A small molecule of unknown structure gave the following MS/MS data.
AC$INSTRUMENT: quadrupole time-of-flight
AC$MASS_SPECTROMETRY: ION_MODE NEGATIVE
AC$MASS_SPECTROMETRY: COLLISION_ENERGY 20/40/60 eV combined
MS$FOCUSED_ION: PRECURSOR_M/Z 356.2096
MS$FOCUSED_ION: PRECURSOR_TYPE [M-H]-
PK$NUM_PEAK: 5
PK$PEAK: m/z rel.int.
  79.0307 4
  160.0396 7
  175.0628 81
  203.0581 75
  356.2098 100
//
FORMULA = C19H27N5O2
RDBE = 9
SMILES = Cn1ncc2c(=O)[nH]c(CCC(=O)N3CCC(C4CCCCC4)C3)nc21
